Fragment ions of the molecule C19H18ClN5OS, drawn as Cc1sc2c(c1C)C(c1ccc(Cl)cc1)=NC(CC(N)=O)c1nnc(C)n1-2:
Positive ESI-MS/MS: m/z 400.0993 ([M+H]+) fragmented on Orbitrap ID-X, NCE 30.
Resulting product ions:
intense: 383.074 [C19H16ClN4OS+]	341.063 [C17H14ClN4S+]
moderate: 342.070	246.070 [C12H12N3OS+]	355.077 [C18H16ClN4S+]	400.100 [C19H19ClN5OS+]	359.062	218.075 [C11H12N3S+]
